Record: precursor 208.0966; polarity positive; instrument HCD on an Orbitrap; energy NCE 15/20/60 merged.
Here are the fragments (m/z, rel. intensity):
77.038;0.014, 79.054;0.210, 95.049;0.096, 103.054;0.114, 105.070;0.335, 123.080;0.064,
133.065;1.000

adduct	[M+H]+
neutral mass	207.0895
precursor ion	C11H14NO3+
fragments	133.065 C9H9O+; 105.070 C8H9+; 103.054 C8H7+
neutral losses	C2H5NO2 (glycine) to 133.065
formula	C11H13NO3
rdbe	6
groups	carboxylic acid; amide; benzene ring
smiles	Cc1ccc(C(=O)NCC(=O)O)cc1C
name	3,4-Dimethylhippuric acid
